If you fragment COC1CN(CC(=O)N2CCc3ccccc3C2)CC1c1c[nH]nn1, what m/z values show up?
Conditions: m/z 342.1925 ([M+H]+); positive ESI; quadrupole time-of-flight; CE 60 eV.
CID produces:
strong (>30%): 80.050 92.050 94.066 121.077 149.083 181.110
medium (5-30%): 86.060 93.058 107.061 108.068 132.081
